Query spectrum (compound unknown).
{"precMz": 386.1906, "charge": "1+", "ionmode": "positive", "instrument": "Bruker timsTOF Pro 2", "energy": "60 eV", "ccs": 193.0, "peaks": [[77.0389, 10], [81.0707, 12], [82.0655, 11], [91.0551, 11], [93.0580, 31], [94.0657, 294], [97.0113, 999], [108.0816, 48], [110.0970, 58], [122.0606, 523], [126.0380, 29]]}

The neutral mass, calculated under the [M+H]+ assumption, is 386.1906 - 1.0073 = 385.1833 Da.
Within 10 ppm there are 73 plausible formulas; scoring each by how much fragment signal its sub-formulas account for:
C14H27N9S2 +0.6 ppm, 100%
C21H27N3O2S +2.4 ppm, 100%
C13H23N9O5 +2.9 ppm, 100%
C17H27N3O7 -4.1 ppm, 100%
C13H23F4N7O2 -4.2 ppm, 100%
Fragment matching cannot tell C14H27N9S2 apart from C21H27N3O2S; the correct formula is C21H27N3O2S (+2.4 ppm, RDBE 10).
How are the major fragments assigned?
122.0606 C7H8NO+, loss of C14H20N2OS
110.0970 C7H12N+, loss of C14H16N2O2S
108.0816 C7H10N+, loss of C14H18N2O2S
97.0113 C5H5S+, loss of C16H23N3O2
94.0657 C6H8N+, loss of C15H20N2O2S
93.0580 C6H7N+, loss of C15H21N2O2S
Cleavage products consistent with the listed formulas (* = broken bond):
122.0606 *Cc1nc(C)ccc1O
110.0970 *C1CC12CCN(*)CC2
108.0816 *C1CC12CCN(*)CC2
97.0113 *Cc1ccsc1
Verdict: CC(=O)N(Cc1ccsc1)C1CC12CCN(Cc1nc(C)ccc1O)CC2 (formula C21H27N3O2S).
